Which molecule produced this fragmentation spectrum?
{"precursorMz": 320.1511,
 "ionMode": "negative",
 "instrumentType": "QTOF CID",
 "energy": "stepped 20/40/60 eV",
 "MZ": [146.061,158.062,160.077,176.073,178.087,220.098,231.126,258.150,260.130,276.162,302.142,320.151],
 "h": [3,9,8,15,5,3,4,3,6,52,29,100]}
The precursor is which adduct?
[M-H]-
What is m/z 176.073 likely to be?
C10H10NO2-
Neutral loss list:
H2O (water) to 302.142; CO2 (carbon dioxide) to 276.162; C2H4O2 (acetic acid) to 260.130
MolecularFormula:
C17H23NO5
Sum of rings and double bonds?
7
functional_groups:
carboxylic acid, amide, benzene ring
Give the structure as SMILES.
CC(C)(CC(=O)O)CC(=O)NCc1ccc2c(c1)OCCCO2
